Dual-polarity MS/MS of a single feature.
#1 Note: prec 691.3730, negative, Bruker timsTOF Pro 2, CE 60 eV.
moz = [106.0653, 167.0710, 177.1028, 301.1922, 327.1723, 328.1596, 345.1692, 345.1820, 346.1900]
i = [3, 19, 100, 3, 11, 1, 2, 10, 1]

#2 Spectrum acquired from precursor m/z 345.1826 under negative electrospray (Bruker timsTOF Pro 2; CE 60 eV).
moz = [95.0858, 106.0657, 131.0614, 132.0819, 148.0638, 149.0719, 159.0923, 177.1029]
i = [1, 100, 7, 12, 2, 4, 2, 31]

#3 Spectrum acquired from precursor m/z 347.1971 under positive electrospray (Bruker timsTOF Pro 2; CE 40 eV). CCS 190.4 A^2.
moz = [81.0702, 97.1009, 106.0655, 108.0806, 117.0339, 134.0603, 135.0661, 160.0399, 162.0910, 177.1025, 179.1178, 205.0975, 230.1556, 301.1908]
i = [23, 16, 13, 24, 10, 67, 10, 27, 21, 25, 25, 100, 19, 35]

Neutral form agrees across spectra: 346.1901 from 691.3730 as [2M-H]-; 346.1899 from 345.1826 as [M-H]-; 346.1898 from 347.1971 as [M+H]+.
{"formula": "C19H26N2O4", "fragments": "from the [M-H]- precursor, 177.1029 C10H13N2O-, 149.0719 C8H9N2O-, 132.0819 C9H10N-, 131.0614 C8H7N2-, 106.0657 C7H8N-", "smiles": "CCNC(=O)c1ccc(NC(=O)CC2(C(=O)O)CCCCC2)c(C)c1"}
